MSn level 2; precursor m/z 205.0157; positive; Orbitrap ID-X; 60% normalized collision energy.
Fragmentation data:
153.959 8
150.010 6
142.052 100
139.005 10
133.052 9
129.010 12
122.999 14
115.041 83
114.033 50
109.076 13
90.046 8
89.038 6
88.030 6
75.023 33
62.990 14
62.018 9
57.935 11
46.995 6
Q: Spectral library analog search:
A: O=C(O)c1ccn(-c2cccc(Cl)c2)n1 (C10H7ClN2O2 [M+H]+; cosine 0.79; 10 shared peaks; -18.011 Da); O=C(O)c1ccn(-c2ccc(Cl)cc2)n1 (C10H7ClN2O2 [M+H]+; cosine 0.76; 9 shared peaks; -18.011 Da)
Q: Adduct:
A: [M+H-H2O]+
Q: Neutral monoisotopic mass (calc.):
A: 222.0196
Q: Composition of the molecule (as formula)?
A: C10H7ClN2O2
Q: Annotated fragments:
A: 142.052 C9H6N2+; 75.023 C6H3+
Q: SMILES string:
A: O=C(O)c1ccn(-c2ccccc2Cl)n1
Q: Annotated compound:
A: 1-(2-chlorophenyl)-1H-pyrazole-3-carboxylic acid
